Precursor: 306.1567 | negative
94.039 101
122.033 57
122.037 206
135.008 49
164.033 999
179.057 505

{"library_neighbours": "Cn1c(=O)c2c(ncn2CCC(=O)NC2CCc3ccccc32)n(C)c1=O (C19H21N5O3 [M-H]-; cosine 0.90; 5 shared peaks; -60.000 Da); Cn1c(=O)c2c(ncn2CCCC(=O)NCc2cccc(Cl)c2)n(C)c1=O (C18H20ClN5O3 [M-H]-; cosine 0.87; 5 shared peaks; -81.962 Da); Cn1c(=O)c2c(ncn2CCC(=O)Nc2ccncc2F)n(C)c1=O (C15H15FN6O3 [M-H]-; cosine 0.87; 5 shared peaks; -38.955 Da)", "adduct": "[M-H]-", "neutral_mass": "307.1644", "candidate_formulas": "C14H29NO2S2 (0.0 ppm), C14H21N5O3 (-1.5 ppm), C9H21F4N5O2 (+2.7 ppm), C14H24ClF2N3 (+4.2 ppm), C13H26ClN3O3 (-7.5 ppm); 14 CHNOPSFCl formulas within 10 ppm", "formula": "C14H21N5O3", "precursor_ion": "C14H20N5O3-", "smiles": "CC(C(=O)NC(C)(C)C)n1cnc2c1c(=O)n(C)c(=O)n2C", "instrument": "Bruker timsTOF Pro 2", "collision_energy": "60 eV", "ccs": "175.5"}
